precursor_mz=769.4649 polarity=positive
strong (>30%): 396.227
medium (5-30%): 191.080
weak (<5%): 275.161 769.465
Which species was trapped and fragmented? [2M+Na]+
Formula: C21H31N3O3
Give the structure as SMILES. Cc1cccc(C)c1OC1CCN(C(=O)NC(C)CN2CCCC2=O)CC1
MS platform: Bruker timsTOF Pro 2
Energy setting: stepped 20/40/60 eV
Collision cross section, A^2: 285.6
